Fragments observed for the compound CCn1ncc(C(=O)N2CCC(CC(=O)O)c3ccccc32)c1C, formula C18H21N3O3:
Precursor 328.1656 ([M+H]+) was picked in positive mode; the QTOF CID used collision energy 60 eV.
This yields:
# low, below 5%
82.029 117.058 132.045
# mid, 5-30%
127.054 128.050 130.065 132.081 137.071 144.081 148.039 154.065
# high, above 30% of base peak
109.040
CCS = 175.8
